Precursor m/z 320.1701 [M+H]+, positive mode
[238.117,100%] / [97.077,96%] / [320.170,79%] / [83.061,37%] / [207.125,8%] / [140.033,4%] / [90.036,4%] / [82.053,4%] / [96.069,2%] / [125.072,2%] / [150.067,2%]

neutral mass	319.1620
formula	C13H20F3N5O
name	N,4-dimethyl-3-(1-methyl-1H-imidazol-2-yl)-N-(2,2,2-trifluoroethyl)piperazine-1-carboxamide
smiles	CN(CC(F)(F)F)C(=O)N1CCN(C)C(c2nccn2C)C1
instrument	Bruker timsTOF Pro 2
collision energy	20/40/60 eV combined
ccs	162.9
